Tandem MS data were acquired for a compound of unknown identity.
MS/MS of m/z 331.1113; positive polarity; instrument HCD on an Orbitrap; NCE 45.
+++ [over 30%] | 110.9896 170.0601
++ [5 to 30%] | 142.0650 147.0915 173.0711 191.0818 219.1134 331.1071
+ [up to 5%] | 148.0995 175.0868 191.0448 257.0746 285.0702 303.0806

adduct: [M+H]+
formula: C17H18N2O3S
smiles: CCOC(=O)Nc1ccc2c(c1)CCCN2C(=O)c1cccs1
